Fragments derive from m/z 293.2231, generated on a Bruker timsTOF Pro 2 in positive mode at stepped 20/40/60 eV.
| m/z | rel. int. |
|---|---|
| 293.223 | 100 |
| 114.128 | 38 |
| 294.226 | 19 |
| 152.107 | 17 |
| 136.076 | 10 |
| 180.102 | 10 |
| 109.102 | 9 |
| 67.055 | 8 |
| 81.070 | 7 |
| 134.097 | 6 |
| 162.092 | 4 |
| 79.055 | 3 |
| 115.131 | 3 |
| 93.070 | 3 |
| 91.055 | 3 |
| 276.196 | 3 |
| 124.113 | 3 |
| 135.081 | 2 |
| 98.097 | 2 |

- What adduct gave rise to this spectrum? [M+H]+
- Neutral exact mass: 292.2151
- What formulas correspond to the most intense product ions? 152.107 C9H14NO+; 136.076 C8H10NO+; 114.128 C7H16N+
- Formula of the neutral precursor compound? C17H28N2O2
- Equivalents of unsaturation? 5
- Structural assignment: O=C1CC(C(=O)N2CCCCCCC2)C2CCCCC2N1
